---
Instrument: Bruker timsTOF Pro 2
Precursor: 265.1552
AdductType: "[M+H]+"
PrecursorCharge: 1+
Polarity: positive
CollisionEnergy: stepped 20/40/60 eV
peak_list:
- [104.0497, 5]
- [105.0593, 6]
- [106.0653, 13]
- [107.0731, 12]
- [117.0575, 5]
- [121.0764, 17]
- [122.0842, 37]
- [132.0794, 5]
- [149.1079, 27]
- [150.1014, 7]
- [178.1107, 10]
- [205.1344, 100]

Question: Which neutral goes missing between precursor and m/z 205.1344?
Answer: C2H4O2
Question: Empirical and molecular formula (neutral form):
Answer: C14H20N2O3
Question: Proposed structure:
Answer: CCC(=O)Nc1cccc(NC(C)C(=O)OC)c1C
Question: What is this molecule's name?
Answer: methyl 2-[(2-methyl-3-propanamidophenyl)amino]propanoate
